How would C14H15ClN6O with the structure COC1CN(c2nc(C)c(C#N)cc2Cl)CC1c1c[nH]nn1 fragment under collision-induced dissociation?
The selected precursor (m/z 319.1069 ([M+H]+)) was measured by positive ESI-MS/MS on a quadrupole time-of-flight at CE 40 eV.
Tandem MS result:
230.049 [100] = C12H9ClN3+
218.049 [94] = C11H9ClN3+
192.033 [81] = C9H7ClN3+
232.064 [73] = C12H11ClN3+
231.056 [60]
80.050 [52] = C5H6N+
197.094 [52]
92.050 [47] = C6H6N+
151.006 [46] = C7H4ClN2+
216.043 [38]
242.049 [38]
207.080 [36]
93.057 [34]
217.041 [34]
180.033 [33] = C8H7ClN3+
82.065 [32] = C5H8N+
